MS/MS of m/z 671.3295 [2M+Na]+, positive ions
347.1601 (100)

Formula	C17H20N6O
Fragments	347.1601 C17H20N6NaO+
Instrument	Bruker timsTOF Pro 2
Collision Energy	20 eV
Ccs	267.4
